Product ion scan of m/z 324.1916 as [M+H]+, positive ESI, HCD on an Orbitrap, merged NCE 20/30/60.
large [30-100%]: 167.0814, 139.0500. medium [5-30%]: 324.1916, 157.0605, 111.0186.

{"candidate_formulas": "C16H25N3O4 (-0.6 ppm), C10H26N7O3P (+2.6 ppm), C9H25N9O2S (-2.7 ppm), C17H26FN3S (+3.6 ppm), C13H26FN3O5 (-4.1 ppm); 12 CHNOPSFCl formulas within 5 ppm", "formula": "C16H25N3O4", "precursor_ion": "C16H26N3O4+", "fragments": "167.0814 C8H11N2O2+; 139.0500 C6H7N2O2+", "smiles": "c1(C(=O)N2CCC(C(=O)OCC)CC2)cn(CC)nc1OCC"}
